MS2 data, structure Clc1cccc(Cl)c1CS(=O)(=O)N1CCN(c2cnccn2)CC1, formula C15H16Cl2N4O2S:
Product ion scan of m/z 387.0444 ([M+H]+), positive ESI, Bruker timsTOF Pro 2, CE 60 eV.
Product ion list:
LARGE, 30-100%: 122.072; 123.080; 136.088; 158.977
MEDIUM, 5-30%: 95.054; 108.056; 109.064; 120.056
CCS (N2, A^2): 179.3
